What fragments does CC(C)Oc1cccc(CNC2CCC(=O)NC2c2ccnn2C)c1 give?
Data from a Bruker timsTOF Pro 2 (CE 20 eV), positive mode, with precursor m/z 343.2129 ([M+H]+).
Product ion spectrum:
<pre>
(149.0966 100%) = C10H13O+
(326.1859 73%) = C19H24N3O2+
(343.2126 48%) = C19H27N4O2+
(284.1395 42%) = C16H18N3O2+
(178.0981 30%) = C9H12N3O+
(95.0605 26%) = C5H7N2+
(232.1332 20%) = C14H18NO2+
(243.1499 16%) = C15H19N2O+
</pre>
